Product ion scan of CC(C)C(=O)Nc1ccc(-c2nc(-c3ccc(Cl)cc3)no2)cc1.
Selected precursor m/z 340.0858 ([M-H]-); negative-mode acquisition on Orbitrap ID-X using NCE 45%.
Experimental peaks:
41.998=0.58 <CNO->; 105.045=0.06; 133.040=0.79; 151.006=0.32 <C7H4ClN2->; 186.030=0.09 <C9H4N3O2->;
187.087=0.05; 203.082=0.77; 261.054=0.16 <C15H7N3O2->; 269.035=1.00; 270.043=0.07 <C14H9ClN3O->;
340.085=0.21 <C18H15ClN3O2->
